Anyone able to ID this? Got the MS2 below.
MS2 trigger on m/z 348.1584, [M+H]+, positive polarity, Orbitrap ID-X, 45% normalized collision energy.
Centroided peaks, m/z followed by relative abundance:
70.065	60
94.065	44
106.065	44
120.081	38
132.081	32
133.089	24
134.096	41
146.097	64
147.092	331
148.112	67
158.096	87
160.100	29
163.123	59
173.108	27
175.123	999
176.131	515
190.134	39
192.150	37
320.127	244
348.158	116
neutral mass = 347.1513
precursor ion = C17H23ClN5O+
fragments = 320.127 C15H19ClN5O+, 176.131 C11H16N2+, 175.123 C11H15N2+, 163.123 C10H15N2+, 158.096 C11H12N+, 147.092 C9H11N2+, 146.097 C10H12N+, 70.065 C4H8N+
neutral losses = C2H4 (ethylene) to 320.127
diagnostic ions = 70.065 = pyrrolinium (proline/pyrrolidine immonium)
formula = C17H22ClN5O
rdbe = 9
groups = pyridine, pyrrolidine, pyrimidine, aryl chloride
smiles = CCOc1nc(NCc2cc(C)nc(N3CCCC3)c2)ncc1Cl
